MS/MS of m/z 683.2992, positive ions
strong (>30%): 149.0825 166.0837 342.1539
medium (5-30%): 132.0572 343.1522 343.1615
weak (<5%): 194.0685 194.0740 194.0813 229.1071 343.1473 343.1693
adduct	[2M+H]+
formula	C15H18F3N5O
fragments	342.1539 C15H19F3N5O+, 166.0837 C7H11F3N+, 149.0825 C7H9N4+
smiles	O=C(NCc1nc2cccnc2[nH]1)C1CCCN(CC(F)(F)F)C1
instrument	Bruker timsTOF Pro 2
collision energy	60 eV
ccs	250.1
